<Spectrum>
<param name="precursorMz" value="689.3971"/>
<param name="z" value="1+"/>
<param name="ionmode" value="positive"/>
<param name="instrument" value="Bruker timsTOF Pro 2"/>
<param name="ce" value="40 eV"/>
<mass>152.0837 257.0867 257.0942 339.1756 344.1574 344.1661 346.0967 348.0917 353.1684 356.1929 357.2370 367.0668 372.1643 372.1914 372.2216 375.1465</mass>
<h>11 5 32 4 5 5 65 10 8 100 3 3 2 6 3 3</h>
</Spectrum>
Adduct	[2M+Na]+
Neutral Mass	333.2028
Formula	C16H26F3N3O
Smiles	O=C(NCC1CCN(CC(F)(F)F)C1)N1CCCC2CCCC21
